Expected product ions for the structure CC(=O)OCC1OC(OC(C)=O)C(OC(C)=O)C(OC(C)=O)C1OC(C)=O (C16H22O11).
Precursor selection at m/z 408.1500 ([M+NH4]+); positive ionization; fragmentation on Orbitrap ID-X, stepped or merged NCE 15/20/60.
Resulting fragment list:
43.018 125
53.039 47
81.034 287
97.029 166
109.028 1000
127.039 335
139.039 69
169.050 878
211.060 111
265.108 44
271.082 99
331.103 161
